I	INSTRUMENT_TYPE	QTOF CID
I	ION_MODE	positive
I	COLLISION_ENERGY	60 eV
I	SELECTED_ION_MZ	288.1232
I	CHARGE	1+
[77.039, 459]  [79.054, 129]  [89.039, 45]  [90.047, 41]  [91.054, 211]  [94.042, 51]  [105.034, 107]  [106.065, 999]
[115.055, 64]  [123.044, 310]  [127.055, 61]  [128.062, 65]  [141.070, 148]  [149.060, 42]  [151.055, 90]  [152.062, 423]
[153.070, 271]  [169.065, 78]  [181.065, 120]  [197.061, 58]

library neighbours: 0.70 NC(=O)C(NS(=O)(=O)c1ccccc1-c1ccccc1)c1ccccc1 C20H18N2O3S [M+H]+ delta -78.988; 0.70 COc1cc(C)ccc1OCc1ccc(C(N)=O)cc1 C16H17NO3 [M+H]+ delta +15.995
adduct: [M+H]+
candidate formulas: C16H17NO4 (+0.6 ppm), C7H16F3N7S (+6.7 ppm), C10H22ClNO6 (+8.2 ppm); 30 CHNOPSFCl formulas within 10 ppm
formula: C16H17NO4
fragments: 181.065 C13H9O+, 153.070 C12H9+, 152.062 C12H8+, 123.044 C7H7O2+, 106.065 C7H8N+, 91.054 C7H7+, 79.054 C6H7+, 77.039 C6H5+
groups: amide; alcohol; benzene ring
smiles: NC(=O)c1ccc(COc2ccccc2OCCO)cc1
name: 4-{[2-(2-hydroxyethoxy)phenoxy]methyl}benzamide
